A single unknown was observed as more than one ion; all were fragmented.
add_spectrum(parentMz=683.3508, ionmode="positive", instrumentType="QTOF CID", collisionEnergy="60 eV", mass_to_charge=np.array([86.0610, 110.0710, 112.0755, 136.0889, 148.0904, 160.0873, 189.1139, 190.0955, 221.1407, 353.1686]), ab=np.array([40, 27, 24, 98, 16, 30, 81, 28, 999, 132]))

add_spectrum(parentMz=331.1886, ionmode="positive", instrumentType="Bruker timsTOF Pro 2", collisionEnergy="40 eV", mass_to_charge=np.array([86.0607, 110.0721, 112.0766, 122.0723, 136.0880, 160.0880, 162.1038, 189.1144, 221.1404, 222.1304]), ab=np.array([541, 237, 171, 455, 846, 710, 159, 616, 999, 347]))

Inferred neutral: 330.1808 from 683.3508 as [2M+Na]+, 330.1813 from 331.1886 as [M+H]+
Molecular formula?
C16H22N6O2
Annotate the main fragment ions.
from the [2M+Na]+ precursor, 221.1407 C11H17N4O+; 189.1139 C10H13N4+; 160.0873 C9H10N3+; 136.0889 C7H10N3+; 86.0610 C4H8NO+
Report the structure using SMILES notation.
COC1CC(c2nc(C3CC3)n[nH]2)N(Cc2noc(C3CC3)n2)C1
